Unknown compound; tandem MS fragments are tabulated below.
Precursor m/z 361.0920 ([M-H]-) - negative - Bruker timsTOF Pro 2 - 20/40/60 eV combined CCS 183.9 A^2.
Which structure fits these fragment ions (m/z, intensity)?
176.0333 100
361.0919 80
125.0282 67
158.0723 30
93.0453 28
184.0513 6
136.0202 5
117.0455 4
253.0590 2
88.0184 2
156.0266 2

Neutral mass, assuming [M-H]-: 361.0920 + 1.0073 = 362.0993 Da.
Candidate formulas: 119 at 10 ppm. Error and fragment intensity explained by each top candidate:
C17H13F3N4O2 +0.6 ppm, 100%
C15H10N10O2 +1.3 ppm, 100%
C10H13F3N10S -1.3 ppm, 100%
Same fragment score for C17H13F3N4O2 and C15H10N10O2; reported formula C17H13F3N4O2 (error +0.6 ppm, RDBE 12).
So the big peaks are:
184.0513 C10H6N3O-, loss of C7H6F3NO
176.0333 C7H5F3NO-, loss of C10H7N3O
158.0723 C9H8N3-, loss of C8H4F3NO2
136.0202 C7H3FNO-, loss of C10H9F2N3O
93.0453 C5H5N2-, loss of C12H7F3N2O2
Matched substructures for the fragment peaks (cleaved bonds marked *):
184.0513 *C(=O)c1cnn(-c2ccccn2)c1C
176.0333 *Nc1ccc(OC(F)F)c(F)c1
158.0723 *c1cnn(-c2ccccn2)c1C
136.0202 *C(=O)Nc1ccc(*)c(F)c1
Output: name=N-[4-(difluoromethoxy)-3-fluorophenyl]-5-methyl-1-(pyridin-2-yl)-1H-pyrazole-4-carboxamide; formula=C17H13F3N4O2; smiles=Cc1c(C(=O)Nc2ccc(OC(F)F)c(F)c2)cnn1-c1ccccn1
